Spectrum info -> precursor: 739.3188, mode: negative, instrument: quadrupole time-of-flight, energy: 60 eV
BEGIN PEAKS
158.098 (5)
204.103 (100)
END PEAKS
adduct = [2M-H]-
formula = C19H22N4O4
smiles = COCc1cc(NC(=O)N2CCC(c3ccccc3C(=O)O)CC2)ncn1
